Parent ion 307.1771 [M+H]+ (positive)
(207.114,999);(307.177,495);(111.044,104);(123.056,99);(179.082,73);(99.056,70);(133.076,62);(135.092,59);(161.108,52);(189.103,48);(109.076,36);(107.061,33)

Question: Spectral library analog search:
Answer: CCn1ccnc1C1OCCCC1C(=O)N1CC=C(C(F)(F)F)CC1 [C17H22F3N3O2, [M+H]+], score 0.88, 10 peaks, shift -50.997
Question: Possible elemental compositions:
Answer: C15H22N4O3 (+2.1 ppm), C15H30O2S2 (+3.6 ppm), C12H26N4O3S (-8.9 ppm); 15 CHNOPSFCl formulas within 10 ppm
Question: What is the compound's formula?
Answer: C15H22N4O3
Question: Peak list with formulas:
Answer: 207.114 C11H15N2O2+; 123.056 C6H7N2O+; 111.044 C6H7O2+
Question: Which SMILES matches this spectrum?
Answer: CCn1ccnc1C1OCCCC1C(=O)N1CCNC(=O)C1
Question: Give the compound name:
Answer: 4-[(2R,3R)-2-(1-ethyl-1H-imidazol-2-yl)oxane-3-carbonyl]piperazin-2-one
Question: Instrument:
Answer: Bruker timsTOF Pro 2
Question: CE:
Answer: stepped 20/40/60 eV
Question: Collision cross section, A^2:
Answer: 166.8
